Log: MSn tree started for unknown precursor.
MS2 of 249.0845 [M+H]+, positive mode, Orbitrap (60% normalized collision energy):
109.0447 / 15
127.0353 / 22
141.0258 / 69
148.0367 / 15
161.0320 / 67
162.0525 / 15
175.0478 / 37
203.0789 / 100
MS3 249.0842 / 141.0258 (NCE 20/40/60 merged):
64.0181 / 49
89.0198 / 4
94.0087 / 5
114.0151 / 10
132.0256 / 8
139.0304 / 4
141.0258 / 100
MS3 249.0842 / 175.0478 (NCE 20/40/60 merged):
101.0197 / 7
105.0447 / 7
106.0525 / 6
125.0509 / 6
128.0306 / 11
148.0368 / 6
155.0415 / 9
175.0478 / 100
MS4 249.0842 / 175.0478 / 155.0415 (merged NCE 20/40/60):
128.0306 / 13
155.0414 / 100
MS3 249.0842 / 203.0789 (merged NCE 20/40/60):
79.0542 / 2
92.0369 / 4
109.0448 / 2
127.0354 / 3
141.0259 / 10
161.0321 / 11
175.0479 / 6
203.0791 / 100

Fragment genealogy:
C10H12F3N2O2+, minus C4H9FO2 gives C6H3F2N2+
C10H12F3N2O2+, minus C3H6O2 gives C7H6F3N2+, minus FH gives C7H5F2N2+
C10H12F3N2O2+, minus CH2O2 gives C9H10F3N2+
{"formula": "C10H11F3N2O2", "smiles": "O=C(O)Cn1nc(C(F)(F)F)c2c1CCCC2"}
